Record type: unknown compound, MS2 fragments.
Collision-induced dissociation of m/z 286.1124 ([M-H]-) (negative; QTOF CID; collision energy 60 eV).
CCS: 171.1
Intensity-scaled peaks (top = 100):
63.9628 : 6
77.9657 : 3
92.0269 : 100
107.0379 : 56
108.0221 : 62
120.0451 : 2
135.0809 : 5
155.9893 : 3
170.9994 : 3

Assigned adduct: [M-H]-. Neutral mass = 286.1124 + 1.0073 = 287.1197 Da.
Neutral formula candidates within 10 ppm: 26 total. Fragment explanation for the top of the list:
C13H21NO4S +1.9 ppm, 100%
C8H22ClN5O2S +4.9 ppm, 97%
C7H22N5O3PS +5.5 ppm, 99%
Highest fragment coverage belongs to C13H21NO4S, which deviates by +1.9 ppm and has RDBE 4.
Top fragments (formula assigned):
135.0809 C9H11O-, loss of C4H9NO3S
92.0269 C6H4O-, loss of C7H16NO3S
77.9657 NO2S-, loss of C13H20O2
63.9628 O2S-, loss of C13H20NO2
The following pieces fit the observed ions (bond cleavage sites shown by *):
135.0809 *c1ccc(OCCC)cc1
92.0269 *Oc1ccc(*)cc1
77.9657 *NS(*)(=O)=O
Formula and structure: C13H21NO4S; CCCOc1ccc(S(=O)(=O)NC(CC)CO)cc1
